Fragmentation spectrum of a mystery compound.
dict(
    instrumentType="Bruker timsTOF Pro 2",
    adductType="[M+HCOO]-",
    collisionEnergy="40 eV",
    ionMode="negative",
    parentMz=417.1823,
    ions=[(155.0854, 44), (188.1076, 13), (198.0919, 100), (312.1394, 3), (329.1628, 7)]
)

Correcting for [M+HCOO]-, the parent compound comes out at 417.1823 - 44.9982 = 372.1841 Da.
Elemental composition C24H24N2O2 (+0.9 ppm, RDBE 14), picked from 71 formulas within 10 ppm.
Main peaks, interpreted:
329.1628 C22H21N2O-, loss of C3H4O3
312.1394 C22H18NO-, loss of C3H7NO3
198.0919 C13H12NO-, loss of C12H13NO3
188.1076 C12H14NO-, loss of C13H11NO3
Substructures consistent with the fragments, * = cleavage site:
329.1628 *N1CCc2ccccc2C1CC(=O)NCc1ccc2ccccc2c1
312.1394 *CCc1ccccc1C(*)CC(=O)NCc1ccc2ccccc2c1
198.0919 *CC(=O)NCc1ccc2ccccc2c1
188.1076 *CC1c2ccccc2CCN1C(C)=O
Output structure CC(=O)N1CCc2ccccc2C1CC(=O)NCc1ccc2ccccc2c1, formula C24H24N2O2.
